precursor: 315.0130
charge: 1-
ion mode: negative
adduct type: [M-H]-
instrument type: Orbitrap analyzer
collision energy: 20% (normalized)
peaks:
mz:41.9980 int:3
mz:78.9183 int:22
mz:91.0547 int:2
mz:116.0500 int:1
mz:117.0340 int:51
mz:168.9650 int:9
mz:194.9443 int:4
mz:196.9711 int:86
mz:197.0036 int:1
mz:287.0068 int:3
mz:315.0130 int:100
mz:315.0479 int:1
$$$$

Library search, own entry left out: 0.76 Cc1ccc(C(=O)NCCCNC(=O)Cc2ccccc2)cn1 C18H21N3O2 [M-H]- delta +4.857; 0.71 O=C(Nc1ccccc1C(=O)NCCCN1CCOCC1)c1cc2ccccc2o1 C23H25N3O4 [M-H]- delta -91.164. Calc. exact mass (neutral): 316.0211. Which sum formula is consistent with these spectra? C15H13BrN2O. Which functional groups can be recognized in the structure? amide; benzene ring; aryl bromide. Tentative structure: O=C(Cc1ccccc1)NN=Cc1ccc(Br)cc1.
